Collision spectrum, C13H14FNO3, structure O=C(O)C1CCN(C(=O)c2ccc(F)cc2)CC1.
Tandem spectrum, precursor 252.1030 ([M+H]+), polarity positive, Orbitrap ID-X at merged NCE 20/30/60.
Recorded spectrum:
112.075[91][C6H10NO+] 113.039[210] 123.024[999][C7H4FO+] 206.097[25][C12H13FNO+] 234.092[21][C13H13FNO2+] 252.103[267][C13H15FNO3+]
